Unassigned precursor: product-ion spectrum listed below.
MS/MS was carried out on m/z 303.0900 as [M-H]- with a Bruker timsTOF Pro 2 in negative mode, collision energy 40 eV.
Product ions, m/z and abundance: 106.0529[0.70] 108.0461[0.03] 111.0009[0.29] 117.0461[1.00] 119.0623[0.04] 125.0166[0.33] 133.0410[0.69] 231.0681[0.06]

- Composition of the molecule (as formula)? C16H17ClN2O2
- Enter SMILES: CC(O)C(=O)Nc1ccccc1NCc1ccc(Cl)cc1
